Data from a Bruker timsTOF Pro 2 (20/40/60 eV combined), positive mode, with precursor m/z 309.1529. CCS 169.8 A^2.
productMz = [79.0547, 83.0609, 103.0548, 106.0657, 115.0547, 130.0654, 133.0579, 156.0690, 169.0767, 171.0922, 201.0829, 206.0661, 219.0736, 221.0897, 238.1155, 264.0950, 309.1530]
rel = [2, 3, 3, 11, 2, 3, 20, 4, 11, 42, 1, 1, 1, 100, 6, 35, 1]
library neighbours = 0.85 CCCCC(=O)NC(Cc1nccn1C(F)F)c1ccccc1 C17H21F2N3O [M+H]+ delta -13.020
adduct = [M+H]+
candidate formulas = C15H18F2N4O (+2.5 ppm), C9H20N6O6 (+3.9 ppm), C8H15F3N10 (+7.5 ppm); 27 CHNOPSFCl formulas within 10 ppm
formula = C15H18F2N4O
fragments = 264.0950 C13H12F2N3O+, 221.0897 C12H11F2N2+, 171.0922 C11H11N2+
rdbe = 8
groups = urea; benzene ring; imidazole
name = 1-{2-[1-(difluoromethyl)-1H-imidazol-2-yl]-1-phenylethyl}-3-ethylurea
smiles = CCNC(=O)NC(Cc1nccn1C(F)F)c1ccccc1
